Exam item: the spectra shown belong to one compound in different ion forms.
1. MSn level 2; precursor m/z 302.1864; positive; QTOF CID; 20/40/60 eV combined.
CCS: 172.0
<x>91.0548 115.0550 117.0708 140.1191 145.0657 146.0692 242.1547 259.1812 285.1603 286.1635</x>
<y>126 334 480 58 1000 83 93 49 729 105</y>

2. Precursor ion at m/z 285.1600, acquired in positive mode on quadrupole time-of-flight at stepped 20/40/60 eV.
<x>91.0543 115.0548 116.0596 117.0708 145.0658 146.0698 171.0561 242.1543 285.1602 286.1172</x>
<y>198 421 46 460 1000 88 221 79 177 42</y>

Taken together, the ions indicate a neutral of 301.1791 from 302.1864 as [M+H]+; 301.1793 from 285.1600 as [M+H-NH3]+.
FORMULA	C17H23N3O2
FRAGMENTS	from the [M+H-NH3]+ precursor, 242.1543 C16H20NO+; 145.0658 C10H9O+; 117.0708 C9H9+; 115.0548 C9H7+; 91.0543 C7H7+
NAME	{[1-(2,3-dihydro-1H-indene-4-carbonyl)piperidin-2-yl]methyl}urea
SMILES	NC(=O)NCC1CCCCN1C(=O)c1cccc2c1CCC2
